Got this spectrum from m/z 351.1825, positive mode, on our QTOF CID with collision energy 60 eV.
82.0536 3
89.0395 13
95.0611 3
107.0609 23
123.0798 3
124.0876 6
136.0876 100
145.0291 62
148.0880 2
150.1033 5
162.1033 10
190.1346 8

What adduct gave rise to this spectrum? [M+H]+
Neutral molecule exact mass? 350.1743
Which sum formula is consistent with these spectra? C20H22N4O2
MS2 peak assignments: 162.1033 C9H12N3+, 145.0291 C9H5O2+, 136.0876 C7H10N3+, 107.0609 C6H7N2+, 89.0395 C7H5+
Can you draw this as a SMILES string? Cc1cc(N2CCC(NC(=O)c3cc4ccccc4o3)CC2)nc(C)n1
Annotated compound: N-[1-(2,6-dimethylpyrimidin-4-yl)piperidin-4-yl]-1-benzofuran-2-carboxamide
